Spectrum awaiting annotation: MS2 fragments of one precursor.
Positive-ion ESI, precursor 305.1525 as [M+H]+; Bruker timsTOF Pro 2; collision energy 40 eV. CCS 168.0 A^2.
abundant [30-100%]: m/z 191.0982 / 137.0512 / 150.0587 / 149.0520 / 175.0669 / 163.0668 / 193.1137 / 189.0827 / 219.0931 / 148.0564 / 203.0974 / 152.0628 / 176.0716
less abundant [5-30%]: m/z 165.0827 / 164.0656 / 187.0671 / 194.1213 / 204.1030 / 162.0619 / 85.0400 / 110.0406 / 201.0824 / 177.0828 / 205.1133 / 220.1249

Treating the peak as [M+H]+ leaves a neutral of 305.1525 - 1.0073 = 304.1452 Da.
10 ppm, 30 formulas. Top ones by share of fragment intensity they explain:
C14H17FN6O +1.4 ppm, 90%
C13H24N2O4S -1.5 ppm, 82%
C9H20N8O2S +7.3 ppm, 82%
On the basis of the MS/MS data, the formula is C14H17FN6O (+1.4 ppm; 9 rings and double bonds).
Annotated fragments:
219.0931 C12H12FN2O+, loss of C2H6N4
193.1137 C11H14FN2+, loss of C3H4N4O
191.0982 C11H12FN2+, loss of C3H6N4O
189.0827 C11H10FN2+, loss of C3H8N4O
175.0669 C10H8FN2+, loss of C4H10N4O
163.0668 C9H8FN2+, loss of C5H10N4O
150.0587 C8H7FN2+, loss of C6H11N4O
149.0520 C8H6FN2+, loss of C6H12N4O
137.0512 C7H6FN2+, loss of C7H12N4O
Fragment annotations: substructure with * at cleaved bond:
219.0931 *C(=O)Nc1cc(F)ccc1N1CCCCC1
193.1137 *Nc1cc(F)ccc1N1CCCCC1
191.0982 *Nc1cc(F)ccc1N1CCCCC1
Match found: C14H17FN6O / O=C(Cn1cnnn1)Nc1cc(F)ccc1N1CCCCC1
